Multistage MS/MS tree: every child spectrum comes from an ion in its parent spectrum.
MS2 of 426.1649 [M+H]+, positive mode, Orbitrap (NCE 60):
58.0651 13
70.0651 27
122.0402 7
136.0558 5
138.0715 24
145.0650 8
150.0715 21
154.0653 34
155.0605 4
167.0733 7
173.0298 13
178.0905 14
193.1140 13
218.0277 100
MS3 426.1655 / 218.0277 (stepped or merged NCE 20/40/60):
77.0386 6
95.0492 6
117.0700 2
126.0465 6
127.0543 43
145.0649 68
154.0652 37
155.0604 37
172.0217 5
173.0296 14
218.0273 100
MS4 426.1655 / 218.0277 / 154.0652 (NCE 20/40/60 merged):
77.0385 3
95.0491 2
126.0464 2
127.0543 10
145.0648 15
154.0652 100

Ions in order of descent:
C23H25FN3O2S+, minus C12H17FN2 gives C11H8NO2S+, minus O2S gives C11H8N+
Q: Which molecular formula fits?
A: C23H24FN3O2S
Q: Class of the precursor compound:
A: Naphthalenes / Naphthalene sulfonic acids and derivatives
Q: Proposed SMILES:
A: S1(=O)(=O)c2cccc3cccc(c23)N1CCCN1CCN(c2ccc(F)cc2)CC1
Q: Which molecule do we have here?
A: Fananserin
